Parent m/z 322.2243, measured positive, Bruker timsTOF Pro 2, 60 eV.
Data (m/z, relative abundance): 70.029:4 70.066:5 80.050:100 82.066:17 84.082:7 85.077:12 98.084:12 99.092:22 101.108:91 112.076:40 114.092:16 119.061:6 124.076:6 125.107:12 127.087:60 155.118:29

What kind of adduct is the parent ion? [M+H]+
Theoretical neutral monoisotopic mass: 321.2165
Neutral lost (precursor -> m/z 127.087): C10H17N3O
Which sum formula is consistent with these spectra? C16H27N5O2
Rings/DBs: 6
What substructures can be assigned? amide; methoxy; tertiary amine; piperazine; pyrrolidine; imidazole
Structure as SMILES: COC1CC(c2ncc[nH]2)N(CCC(=O)N2CCN(C)CC2)C1
